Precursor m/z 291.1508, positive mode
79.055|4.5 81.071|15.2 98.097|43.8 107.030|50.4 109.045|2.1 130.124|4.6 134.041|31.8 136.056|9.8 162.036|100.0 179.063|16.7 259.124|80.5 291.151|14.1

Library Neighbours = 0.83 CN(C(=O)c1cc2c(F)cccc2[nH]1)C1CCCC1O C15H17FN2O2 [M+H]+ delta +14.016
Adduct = [M+H]+
Formula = C16H19FN2O2
Precursor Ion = C16H20FN2O2+
Smiles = C1(OC)CCCCC1NC(=O)c1cc2c(F)cccc2[nH]1
Instrument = Bruker timsTOF Pro 2
Collision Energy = stepped 20/40/60 eV
Ccs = 168.3
